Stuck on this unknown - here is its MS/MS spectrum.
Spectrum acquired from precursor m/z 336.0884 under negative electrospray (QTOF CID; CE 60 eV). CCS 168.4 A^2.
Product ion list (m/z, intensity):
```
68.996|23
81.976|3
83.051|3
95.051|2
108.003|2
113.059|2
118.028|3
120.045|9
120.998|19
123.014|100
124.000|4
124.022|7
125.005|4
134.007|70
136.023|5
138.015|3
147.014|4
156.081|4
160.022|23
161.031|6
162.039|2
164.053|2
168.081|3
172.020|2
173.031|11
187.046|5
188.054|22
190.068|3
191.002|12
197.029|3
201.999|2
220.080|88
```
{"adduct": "[M-H]-", "formula": "C14H18F3NO3S", "smiles": "O=S(c1ccccc1NCC1(CO)CCOCC1)C(F)(F)F", "name": "(4-{[(2-trifluoromethanesulfinylphenyl)amino]methyl}oxan-4-yl)methanol"}
